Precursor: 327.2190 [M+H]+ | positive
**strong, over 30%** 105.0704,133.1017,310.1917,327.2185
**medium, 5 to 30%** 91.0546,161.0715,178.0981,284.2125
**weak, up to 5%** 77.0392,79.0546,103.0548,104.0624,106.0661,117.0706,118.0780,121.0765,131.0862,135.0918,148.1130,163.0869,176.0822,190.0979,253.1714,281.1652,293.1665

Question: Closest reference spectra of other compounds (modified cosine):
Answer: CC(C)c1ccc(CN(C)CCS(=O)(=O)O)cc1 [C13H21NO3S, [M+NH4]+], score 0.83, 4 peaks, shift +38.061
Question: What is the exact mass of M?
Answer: 326.2107
Question: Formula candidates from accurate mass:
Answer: C18H31ClN2O (-2.4 ppm), C19H26N4O (+3.3 ppm), C19H34S2 (+4.7 ppm), C18H30O5 (+7.4 ppm), C13H31ClN4O3 (+10.0 ppm); 19 CHNOPSFCl formulas within 10 ppm
Question: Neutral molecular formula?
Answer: C19H26N4O
Question: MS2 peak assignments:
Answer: 310.1917 C19H24N3O+; 133.1017 C10H13+; 105.0704 C8H9+
Question: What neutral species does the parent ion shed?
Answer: H3N (ammonia) to 310.1917
Question: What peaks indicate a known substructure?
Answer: 91.0546 = benzyl/tropylium; 77.0392 = phenyl
Question: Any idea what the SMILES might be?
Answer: CCCc1cccc(CNCC2CCn3ncc(C(N)=O)c3C2)c1
Question: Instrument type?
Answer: Bruker timsTOF Pro 2
Question: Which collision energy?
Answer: stepped 20/40/60 eV
Question: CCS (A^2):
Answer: 180.9
